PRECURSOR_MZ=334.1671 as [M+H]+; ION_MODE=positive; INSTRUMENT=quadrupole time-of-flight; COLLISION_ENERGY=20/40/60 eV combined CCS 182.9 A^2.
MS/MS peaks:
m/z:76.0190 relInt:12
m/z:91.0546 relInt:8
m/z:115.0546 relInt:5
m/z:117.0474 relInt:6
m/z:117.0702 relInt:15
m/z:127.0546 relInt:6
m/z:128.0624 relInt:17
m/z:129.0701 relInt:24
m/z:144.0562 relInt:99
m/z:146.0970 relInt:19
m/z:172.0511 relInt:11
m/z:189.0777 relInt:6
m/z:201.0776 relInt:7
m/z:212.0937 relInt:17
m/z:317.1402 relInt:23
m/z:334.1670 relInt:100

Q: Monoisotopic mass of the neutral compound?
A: 333.1590
Q: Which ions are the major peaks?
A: 317.1402 C19H17N4O+, 212.0937 C11H10N5+, 146.0970 C10H12N+, 144.0562 C8H6N3+, 129.0701 C10H9+, 128.0624 C10H8+, 117.0702 C9H9+, 76.0190 C5H2N+
Q: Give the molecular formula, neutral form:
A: C19H19N5O
Q: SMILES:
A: NC1CN(C(=O)c2cc(-n3cccn3)ccn2)CC1c1ccccc1
